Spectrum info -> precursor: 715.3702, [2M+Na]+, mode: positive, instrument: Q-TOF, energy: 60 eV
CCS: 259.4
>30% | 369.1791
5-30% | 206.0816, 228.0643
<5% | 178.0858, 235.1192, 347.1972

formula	C19H26N2O4
precursor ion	C38H52N4NaO8+
fragments	369.1791 C19H26N2NaO4+, 228.0643 C11H11NNaO3+, 206.0816 C11H12NO3+
name	N,N-dimethyl-2-(2-{2-oxa-7-azaspiro[4.5]decane-7-carbonyl}phenoxy)acetamide
smiles	C12(CCCN(C(=O)c3ccccc3OCC(=O)N(C)C)C1)CCOC2
